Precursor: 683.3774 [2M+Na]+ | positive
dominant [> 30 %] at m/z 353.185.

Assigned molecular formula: C19H26N2O3
Peak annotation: 353.185 C19H26N2NaO3+
Instrument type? Bruker timsTOF Pro 2
Which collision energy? 40 eV
Collision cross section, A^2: 263.5
